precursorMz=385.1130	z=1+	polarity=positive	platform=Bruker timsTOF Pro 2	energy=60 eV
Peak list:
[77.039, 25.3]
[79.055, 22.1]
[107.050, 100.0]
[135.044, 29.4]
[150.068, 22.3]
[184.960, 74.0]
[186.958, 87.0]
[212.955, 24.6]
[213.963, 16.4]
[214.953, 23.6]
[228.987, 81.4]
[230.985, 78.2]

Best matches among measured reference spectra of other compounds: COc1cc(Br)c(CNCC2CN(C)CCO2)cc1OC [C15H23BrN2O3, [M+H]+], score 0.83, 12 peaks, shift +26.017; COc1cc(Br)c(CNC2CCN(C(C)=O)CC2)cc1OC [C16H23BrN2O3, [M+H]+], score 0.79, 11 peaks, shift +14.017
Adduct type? [M+H]+
Computed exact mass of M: 384.1049
So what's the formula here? C17H25BrN2O3
Please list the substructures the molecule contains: methoxy, secondary amine, tertiary amine, benzene ring, morpholine, aryl bromide
Can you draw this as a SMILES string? COc1cc(Br)c(CNCC2CN(C3CC3)CCO2)cc1OC
